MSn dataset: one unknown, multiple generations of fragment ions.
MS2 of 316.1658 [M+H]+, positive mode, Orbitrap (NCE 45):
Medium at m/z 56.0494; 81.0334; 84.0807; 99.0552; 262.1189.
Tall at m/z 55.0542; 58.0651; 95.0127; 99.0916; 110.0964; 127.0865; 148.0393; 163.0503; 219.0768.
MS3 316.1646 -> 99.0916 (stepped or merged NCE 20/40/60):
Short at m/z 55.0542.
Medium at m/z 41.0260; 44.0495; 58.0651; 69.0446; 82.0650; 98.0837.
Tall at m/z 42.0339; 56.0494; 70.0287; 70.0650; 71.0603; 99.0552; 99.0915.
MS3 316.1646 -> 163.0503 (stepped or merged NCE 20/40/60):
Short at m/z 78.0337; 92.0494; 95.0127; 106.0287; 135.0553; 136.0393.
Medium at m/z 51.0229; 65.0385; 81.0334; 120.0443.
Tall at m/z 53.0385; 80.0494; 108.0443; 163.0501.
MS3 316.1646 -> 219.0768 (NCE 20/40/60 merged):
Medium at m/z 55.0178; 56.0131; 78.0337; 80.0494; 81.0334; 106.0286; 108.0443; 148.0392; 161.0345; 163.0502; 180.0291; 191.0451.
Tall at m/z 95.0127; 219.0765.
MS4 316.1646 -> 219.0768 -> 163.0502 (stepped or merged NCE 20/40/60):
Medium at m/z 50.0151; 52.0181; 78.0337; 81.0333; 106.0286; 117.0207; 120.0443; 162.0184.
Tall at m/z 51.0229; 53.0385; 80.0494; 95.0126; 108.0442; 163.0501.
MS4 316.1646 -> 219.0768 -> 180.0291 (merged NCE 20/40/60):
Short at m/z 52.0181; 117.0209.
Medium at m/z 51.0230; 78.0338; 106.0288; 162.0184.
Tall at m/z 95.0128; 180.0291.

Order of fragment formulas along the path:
C17H22N3O3+ -(C12H11NO3)-> C5H11N2+
C17H22N3O3+ -(C9H15NO)-> C8H7N2O2+
C17H22N3O3+ -(C6H11N)-> C11H11N2O3+ -(C3H4O)-> C8H7N2O2+
{"formula": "C17H21N3O3", "smiles": "O=C(c1cc(-c2ccco2)on1)N1CCCN(C2CCC2)CC1"}
